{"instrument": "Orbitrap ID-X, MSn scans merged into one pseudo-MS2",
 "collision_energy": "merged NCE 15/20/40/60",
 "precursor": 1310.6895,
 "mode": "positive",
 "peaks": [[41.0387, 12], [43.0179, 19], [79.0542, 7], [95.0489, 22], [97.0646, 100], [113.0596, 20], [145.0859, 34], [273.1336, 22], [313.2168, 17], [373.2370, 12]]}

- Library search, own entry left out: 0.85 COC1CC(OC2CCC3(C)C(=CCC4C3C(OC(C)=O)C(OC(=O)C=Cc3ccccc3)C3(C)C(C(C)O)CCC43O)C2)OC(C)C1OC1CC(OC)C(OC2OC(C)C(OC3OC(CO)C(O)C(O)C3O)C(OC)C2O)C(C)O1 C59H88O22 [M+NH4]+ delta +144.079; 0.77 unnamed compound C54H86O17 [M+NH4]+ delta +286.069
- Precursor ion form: [M+NH4]+
- Formula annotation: C66H100O25
- Exercise: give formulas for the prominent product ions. 79.0542 C6H7+, 43.0179 C2H3O+, 41.0387 C3H5+
- SMILES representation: COC1CC(OC2CCC3(C)C(CCC4C3C(OC(C)=O)C(OC(=O)C=Cc3ccccc3)C3(C)C(C(C)=O)CCC43O)C2)OC(C)C1OC1CC(OC)C(OC2CC(OC)C(OC3OC(C)C(OC4OC(CO)C(O)C(O)C4O)C(OC)C3O)C(C)O2)C(C)O1
